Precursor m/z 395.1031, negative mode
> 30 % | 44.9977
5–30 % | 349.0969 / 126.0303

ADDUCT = [M+HCOO]-
NEUTRAL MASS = 350.1049
FORMULA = C15H18N4O4S
RDBE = 9
SMILES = CCOC(=O)c1cc(S(=O)(=O)N2CCn3cnnc3C2)ccc1C
INSTRUMENT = Orbitrap ID-X
COLLISION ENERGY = NCE 20%
